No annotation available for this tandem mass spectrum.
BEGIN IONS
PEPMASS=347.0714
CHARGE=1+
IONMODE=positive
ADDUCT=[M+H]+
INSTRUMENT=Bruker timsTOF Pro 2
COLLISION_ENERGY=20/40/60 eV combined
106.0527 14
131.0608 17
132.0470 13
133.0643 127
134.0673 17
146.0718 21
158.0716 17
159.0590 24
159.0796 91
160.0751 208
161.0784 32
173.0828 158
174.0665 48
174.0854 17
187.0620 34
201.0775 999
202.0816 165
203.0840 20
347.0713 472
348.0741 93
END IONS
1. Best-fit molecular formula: C16H12ClFN4O2
2. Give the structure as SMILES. Clc1cc(F)ccc1OCC(=O)Nc1ccc(-c2nnc[nH]2)cc1
3. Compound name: 2-(2-chloro-4-fluorophenoxy)-N-[4-(4H-1,2,4-triazol-3-yl)phenyl]acetamide
